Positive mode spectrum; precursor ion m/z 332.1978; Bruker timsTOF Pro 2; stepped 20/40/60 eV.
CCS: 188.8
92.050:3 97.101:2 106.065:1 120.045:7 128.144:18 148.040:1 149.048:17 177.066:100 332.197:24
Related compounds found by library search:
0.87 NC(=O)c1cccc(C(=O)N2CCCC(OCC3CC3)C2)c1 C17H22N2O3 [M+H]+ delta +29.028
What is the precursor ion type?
[M+H]+
Give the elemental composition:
C18H25N3O3
Write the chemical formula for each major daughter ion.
177.066 C9H9N2O2+; 149.048 C8H7NO2+; 128.144 C8H18N+; 120.045 C7H6NO+; 92.050 C6H6N+
What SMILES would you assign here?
CN(CC1CCCCC1)C(=O)CNc1ccc2oc(=O)n(C)c2c1
Exam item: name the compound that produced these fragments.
N-(cyclohexylmethyl)-N-methyl-2-[(3-methyl-2-oxo-2,3-dihydro-1,3-benzoxazol-5-yl)amino]acetamide
